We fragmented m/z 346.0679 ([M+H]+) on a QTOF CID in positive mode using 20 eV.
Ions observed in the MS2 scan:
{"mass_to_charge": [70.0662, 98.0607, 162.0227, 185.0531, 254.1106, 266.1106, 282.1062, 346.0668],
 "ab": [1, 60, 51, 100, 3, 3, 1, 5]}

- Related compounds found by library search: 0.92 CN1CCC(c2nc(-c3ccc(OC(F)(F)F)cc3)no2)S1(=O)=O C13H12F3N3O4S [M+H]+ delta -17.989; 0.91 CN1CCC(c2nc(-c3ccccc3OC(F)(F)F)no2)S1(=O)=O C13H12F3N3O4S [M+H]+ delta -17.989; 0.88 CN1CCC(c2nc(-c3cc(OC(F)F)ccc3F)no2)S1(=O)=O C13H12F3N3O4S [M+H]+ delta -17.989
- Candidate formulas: C24H11NS (-1.7 ppm), C13H13F2N3O4S (+3.3 ppm), C16H10ClF2N5 (+3.9 ppm), C13H13F6NOS (-4.6 ppm); 105 CHNOPSFCl formulas within 10 ppm
- Candidate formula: C13H13F2N3O4S
- Exercise: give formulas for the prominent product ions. 254.1106 C12H14F2N3O+; 185.0531 C8H7F2N2O+
- Putative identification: 5-{3-[4-(difluoromethoxy)phenyl]-1,2,4-oxadiazol-5-yl}-2-methyl-1lambda6,2-thiazolidine-1,1-dione
- Structural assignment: CN1CCC(c2nc(-c3ccc(OC(F)F)cc3)no2)S1(=O)=O
